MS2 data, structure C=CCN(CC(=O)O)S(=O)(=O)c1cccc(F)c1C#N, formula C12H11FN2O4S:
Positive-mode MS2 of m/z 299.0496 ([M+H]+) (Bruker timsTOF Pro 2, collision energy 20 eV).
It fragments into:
# +++ [30-100%]
299.0502 [C12H12FN2O4S+]; 253.0447 [C11H10FN2O2S+]; 213.0139 [C8H6FN2O2S+]
# ++ [5-30%]
281.0388 [C12H10FN2O3S+]; 241.0080 [C9H6FN2O3S+]; 183.9860 [C7H3FNO2S+]; 115.0639
